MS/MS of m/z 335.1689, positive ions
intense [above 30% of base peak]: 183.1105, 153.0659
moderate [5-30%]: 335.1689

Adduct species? [M+H]+. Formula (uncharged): C14H21F3N4O2. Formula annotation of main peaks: 183.1105 C7H14F3N2+; 153.0659 C7H9N2O2+. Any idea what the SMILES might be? CC(C)c1cc(NC(=O)N2CCN(CC(F)(F)F)C(C)C2)no1. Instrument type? Orbitrap ID-X. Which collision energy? NCE 15%.
